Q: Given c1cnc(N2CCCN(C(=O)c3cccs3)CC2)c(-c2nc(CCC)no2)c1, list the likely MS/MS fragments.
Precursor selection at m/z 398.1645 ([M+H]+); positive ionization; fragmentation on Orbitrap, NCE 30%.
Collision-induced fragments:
398.165	319	C20H24N5O2S+
355.123	36	C18H19N4O2S+
314.162	67	C16H20N5O2+
245.140	249	C13H17N4O+
243.124	231	C13H15N4O+
231.124	43	C12H15N4O+
222.106	55
194.064	47	C10H12NOS+
179.082	33
168.048	999	C8H10NOS+
161.071	296
159.055	87	C9H7N2O+
154.032	147	C7H8NOS+
149.071	27
140.016	40	C6H6NOS+
110.990	935	C5H3OS+
